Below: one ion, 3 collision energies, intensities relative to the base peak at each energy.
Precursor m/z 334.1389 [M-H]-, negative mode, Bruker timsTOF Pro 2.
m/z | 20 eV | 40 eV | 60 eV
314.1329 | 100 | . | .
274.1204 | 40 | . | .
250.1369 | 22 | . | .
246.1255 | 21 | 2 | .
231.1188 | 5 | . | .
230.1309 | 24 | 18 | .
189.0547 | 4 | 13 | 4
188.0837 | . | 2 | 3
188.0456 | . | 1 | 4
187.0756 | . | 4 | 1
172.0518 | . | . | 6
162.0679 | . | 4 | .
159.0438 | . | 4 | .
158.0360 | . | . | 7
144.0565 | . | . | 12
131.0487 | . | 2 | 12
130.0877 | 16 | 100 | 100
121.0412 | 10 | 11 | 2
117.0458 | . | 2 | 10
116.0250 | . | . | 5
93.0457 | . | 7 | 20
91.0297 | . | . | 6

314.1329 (C14H18F2N3O3-) is most intense at low collision energy but is overtaken by 130.0877 (C6H12NO2-) at high collision energy.
formula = C14H20F3N3O3
smiles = CC(C)CC(NC(=O)CC(c1nccn1C)C(F)(F)F)C(=O)O
